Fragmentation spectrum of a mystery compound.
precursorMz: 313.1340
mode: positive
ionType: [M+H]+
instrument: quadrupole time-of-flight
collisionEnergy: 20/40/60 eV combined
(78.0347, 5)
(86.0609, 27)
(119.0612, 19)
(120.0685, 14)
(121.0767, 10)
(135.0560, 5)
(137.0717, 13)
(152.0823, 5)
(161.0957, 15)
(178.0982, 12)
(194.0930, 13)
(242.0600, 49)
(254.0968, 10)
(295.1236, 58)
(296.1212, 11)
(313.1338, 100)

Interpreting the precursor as [M+H]+ gives M = 313.1340 - 1.0073, i.e. 312.1267 Da.
Of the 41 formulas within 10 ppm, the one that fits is C13H20N4O3S (+3.6 ppm, RDBE 6).
Key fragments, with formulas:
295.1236 C13H19N4O2S+, loss of water (H2O)
242.0600 C9H12N3O3S+, loss of pyrrolidine (C4H9N)
120.0685 C7H8N2+, loss of C6H13N2O3S
119.0612 C7H7N2+, loss of C6H14N2O3S
86.0609 C4H8NO+, loss of C9H13N3O2S
So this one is N-(2-{[5-(pyrrolidine-1-sulfonyl)pyridin-2-yl]amino}ethyl)acetamide, C13H20N4O3S, with SMILES CC(=O)NCCNc1ccc(S(=O)(=O)N2CCCC2)cn1.
